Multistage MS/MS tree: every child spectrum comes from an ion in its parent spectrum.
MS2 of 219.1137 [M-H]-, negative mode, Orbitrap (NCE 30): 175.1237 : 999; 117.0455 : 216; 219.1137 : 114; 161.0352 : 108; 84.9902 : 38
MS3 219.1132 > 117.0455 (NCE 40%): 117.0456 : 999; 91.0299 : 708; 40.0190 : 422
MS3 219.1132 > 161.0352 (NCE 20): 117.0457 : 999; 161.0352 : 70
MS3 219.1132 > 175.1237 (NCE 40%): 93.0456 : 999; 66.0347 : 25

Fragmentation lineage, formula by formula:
C12H15N2O2- -(C5H10O2)-> C7H5N2-
C12H15N2O2- -(C4H10)-> C8H5N2O2-
C12H15N2O2- -(CO2)-> C11H15N2-
1. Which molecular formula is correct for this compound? C12H16N2O2
2. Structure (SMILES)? CC1CCCCN1c1cc(C(=O)O)ccn1
